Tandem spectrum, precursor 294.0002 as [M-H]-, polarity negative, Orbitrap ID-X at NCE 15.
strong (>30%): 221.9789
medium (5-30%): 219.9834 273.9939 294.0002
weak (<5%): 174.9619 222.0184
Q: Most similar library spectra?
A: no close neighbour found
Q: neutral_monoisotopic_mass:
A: 295.0081
Q: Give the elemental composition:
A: C10H11ClFNO4S
Q: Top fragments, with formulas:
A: 273.9939 C10H9ClNO4S-, 174.9619 C6H4ClO2S-
Q: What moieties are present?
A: carboxylic acid, sulfonamide, benzene ring, aryl fluoride, aryl chloride
Q: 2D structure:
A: CN(CCC(=O)O)S(=O)(=O)c1ccc(Cl)cc1F
